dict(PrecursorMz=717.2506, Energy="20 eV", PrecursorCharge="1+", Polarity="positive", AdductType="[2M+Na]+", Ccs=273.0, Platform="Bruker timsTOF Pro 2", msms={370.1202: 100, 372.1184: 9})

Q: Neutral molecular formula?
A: C17H21N3O3S
